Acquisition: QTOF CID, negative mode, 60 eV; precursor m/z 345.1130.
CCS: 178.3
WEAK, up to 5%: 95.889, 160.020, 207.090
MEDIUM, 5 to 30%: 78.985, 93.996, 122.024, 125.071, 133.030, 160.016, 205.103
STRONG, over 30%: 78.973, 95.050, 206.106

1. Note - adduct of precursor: [M+HCOO]-
2. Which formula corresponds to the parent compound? C13H20N2O4S
3. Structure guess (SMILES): Cc1coc(C)c1C(=O)NCC1CCN(S(C)(=O)=O)C1
